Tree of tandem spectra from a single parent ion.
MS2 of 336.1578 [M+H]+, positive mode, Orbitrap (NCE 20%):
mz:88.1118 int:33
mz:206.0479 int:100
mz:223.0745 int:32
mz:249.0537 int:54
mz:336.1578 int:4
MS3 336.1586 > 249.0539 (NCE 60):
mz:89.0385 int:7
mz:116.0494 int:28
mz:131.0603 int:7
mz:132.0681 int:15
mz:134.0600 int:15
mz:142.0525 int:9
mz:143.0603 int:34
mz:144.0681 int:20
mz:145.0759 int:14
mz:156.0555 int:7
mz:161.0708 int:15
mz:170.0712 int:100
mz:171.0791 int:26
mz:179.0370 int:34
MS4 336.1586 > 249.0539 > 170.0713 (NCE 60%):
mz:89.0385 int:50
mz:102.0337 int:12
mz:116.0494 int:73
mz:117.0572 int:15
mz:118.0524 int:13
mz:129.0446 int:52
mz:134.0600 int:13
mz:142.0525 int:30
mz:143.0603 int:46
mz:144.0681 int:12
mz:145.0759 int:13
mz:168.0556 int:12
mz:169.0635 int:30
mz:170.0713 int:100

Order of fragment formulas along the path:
C16H23ClN5O+ -(C5H13N)-> C11H10ClN4O+ -(CH2ClNO)-> C10H8N3+
Question: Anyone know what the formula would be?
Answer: C16H22ClN5O
Question: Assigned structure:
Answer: Cc1ccc(CNC(=O)NCC(C)(C)C)c(-n2cc(Cl)cn2)n1
